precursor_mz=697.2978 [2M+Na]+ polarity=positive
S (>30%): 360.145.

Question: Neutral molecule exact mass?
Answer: 337.1557
Question: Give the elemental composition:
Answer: C17H24ClN3O2
Question: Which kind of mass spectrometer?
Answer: Bruker timsTOF Pro 2
Question: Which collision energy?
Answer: 20/40/60 eV combined
Question: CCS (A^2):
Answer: 268.1
